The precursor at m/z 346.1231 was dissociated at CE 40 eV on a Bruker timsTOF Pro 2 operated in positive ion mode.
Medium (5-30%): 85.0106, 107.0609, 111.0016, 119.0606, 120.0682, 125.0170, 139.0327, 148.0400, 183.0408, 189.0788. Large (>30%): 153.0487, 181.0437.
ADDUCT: [M+H]+
FORMULA: C17H19N3O3S
GROUPS: amide, thioether, benzene ring, imidazole
SMILES: O=C(CSc1nccn1C1CC1)Nc1ccc2c(c1)OCCCO2
